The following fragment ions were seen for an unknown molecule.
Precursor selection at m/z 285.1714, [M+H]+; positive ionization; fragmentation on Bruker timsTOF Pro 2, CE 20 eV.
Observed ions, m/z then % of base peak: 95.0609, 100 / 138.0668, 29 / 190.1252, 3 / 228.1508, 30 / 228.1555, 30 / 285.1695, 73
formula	C16H20N4O
groups	urea, benzene ring, pyrazole
smiles	CN(Cc1cnn(C)c1)C(=O)NC1CC1c1ccccc1
